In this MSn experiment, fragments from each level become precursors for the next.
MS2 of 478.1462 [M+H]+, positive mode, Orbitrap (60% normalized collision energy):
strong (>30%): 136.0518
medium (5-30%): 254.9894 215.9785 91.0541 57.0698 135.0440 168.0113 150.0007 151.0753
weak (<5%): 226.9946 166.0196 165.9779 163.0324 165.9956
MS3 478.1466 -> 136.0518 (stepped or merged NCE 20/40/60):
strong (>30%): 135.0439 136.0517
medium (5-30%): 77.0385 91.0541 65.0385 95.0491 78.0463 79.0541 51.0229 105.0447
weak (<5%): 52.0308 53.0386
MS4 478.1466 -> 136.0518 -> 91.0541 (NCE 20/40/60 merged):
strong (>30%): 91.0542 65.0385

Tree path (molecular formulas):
C22H28N3O5S2+ -(C14H20N3O3S2)-> C8H8O2+ -(CHO2)-> C7H7+
Write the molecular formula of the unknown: C22H27N3O5S2. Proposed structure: CCCCN1C(SCC(=O)NCc2cccc(OC)c2OC)=NS(=O)(=O)c2ccccc21.
